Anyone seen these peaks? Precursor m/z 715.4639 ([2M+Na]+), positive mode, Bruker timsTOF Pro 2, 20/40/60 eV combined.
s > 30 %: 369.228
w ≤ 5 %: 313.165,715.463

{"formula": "C19H30N4O2", "groups": "amide; pyrazole", "name": "1-tert-butyl-5-cyclopropyl-N-[4-(methylcarbamoyl)cyclohexyl]-1H-pyrazole-3-carboxamide", "smiles": "CNC(=O)C1CCC(NC(=O)c2cc(C3CC3)n(C(C)(C)C)n2)CC1"}
